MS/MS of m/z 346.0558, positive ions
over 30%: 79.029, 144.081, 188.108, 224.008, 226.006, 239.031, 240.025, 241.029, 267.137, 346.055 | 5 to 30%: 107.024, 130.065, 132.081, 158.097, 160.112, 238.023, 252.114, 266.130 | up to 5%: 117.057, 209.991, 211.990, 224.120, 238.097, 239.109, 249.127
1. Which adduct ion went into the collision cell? [M+H]+
2. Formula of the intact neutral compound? C16H16BrN3O
3. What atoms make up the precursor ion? C16H17BrN3O+
4. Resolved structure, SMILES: c1c(Br)cc(CC)c2c1CCCN2C(=O)c1cnccn1
5. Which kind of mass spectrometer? Bruker timsTOF Pro 2
6. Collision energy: 20/40/60 eV combined
7. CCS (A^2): 167.8
